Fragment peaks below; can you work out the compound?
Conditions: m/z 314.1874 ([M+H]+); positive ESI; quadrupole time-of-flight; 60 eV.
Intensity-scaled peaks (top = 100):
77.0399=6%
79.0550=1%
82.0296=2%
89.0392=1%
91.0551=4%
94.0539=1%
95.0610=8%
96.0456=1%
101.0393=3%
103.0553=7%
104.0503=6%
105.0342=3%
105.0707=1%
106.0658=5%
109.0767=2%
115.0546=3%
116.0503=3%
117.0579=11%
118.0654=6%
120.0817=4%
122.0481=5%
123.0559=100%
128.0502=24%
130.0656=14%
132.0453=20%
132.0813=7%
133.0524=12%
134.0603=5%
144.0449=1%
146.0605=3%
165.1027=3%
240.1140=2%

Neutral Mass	313.1790
Precursor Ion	C18H24N3O2+
Fragments	132.0453 C8H6NO+; 128.0502 C9H6N+; 123.0559 C6H7N2O+
Diagnostic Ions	77.0399 = phenyl
Formula	C18H23N3O2
Rdbe	9
Groups	amide, alcohol, benzene ring, pyrazole
Name	[1-(3,5-dimethyl-1-propyl-1H-pyrazole-4-carbonyl)-2,3-dihydro-1H-indol-3-yl]methanol
Smiles	CCCn1nc(C)c(C(=O)N2CC(CO)c3ccccc32)c1C
